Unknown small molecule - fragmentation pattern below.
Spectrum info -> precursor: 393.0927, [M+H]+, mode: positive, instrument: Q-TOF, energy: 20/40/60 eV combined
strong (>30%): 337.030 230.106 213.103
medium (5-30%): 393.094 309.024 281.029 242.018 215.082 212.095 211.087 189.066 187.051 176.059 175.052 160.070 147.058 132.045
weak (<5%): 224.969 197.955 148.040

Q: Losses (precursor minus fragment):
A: C4H8 (butene) to 337.030
Q: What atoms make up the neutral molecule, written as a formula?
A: C17H21BrN4O2
Q: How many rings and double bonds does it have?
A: 9
Q: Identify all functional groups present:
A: amide; benzene ring; aryl bromide
Q: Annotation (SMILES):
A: CC1(C)CN(C(=O)c2cn(C(C)(C)C)nn2)c2ccc(Br)cc2O1
